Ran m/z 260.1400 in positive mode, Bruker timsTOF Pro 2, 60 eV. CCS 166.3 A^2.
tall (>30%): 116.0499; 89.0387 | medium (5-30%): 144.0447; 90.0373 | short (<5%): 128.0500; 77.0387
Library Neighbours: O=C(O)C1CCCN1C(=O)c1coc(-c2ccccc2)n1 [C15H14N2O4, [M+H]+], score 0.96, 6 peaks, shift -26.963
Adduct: [M+H]+
Candidate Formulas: C14H17N3O2 (+2.5 ppm), C12H22NO3P (-3.9 ppm), C9H18ClN7 (+5.8 ppm), C8H19F2N3O4 (-6.3 ppm), C9H17F4N3O (+7.5 ppm); 12 CHNOPSFCl formulas within 10 ppm
Formula: C14H17N3O2
Fragments: 144.0447 C9H6NO+, 116.0499 C8H6N+, 77.0387 C6H5+
Smiles: CC(C)(N)CNC(=O)c1coc(-c2ccccc2)n1
Name: N-(2-amino-2-methylpropyl)-2-phenyl-1,3-oxazole-4-carboxamide
